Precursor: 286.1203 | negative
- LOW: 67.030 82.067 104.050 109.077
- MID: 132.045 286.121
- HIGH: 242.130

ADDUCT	[M-H]-
FORMULA	C15H17N3O3
RDBE	9
SMILES	O=C(Nc1ccc(CC(=O)O)cc1)c1ccnn1CCC
INSTRUMENT	Bruker timsTOF Pro 2
COLLISION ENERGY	20/40/60 eV combined
CCS	170.9
